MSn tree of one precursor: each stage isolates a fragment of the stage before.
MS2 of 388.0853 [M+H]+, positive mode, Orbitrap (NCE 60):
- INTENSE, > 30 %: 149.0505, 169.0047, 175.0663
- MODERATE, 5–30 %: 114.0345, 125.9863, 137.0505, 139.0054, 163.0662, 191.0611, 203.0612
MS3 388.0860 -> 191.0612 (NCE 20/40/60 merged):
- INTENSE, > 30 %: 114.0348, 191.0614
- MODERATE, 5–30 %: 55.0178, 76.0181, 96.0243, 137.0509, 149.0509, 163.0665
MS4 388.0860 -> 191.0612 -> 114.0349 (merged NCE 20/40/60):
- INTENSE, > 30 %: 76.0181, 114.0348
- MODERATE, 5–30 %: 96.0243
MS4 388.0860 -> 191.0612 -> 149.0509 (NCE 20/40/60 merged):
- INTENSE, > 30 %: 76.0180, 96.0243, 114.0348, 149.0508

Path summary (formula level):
C19H16ClFN3O3+ -(C9H8ClNO2)-> C10H8FN2O+ -(C2H2O)-> C8H6FN2+
1. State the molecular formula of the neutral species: C19H15ClFN3O3
2. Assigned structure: COc1ccc(Cl)cc1C(=O)N1CCc2nc3ccc(F)cn3c(=O)c2C1
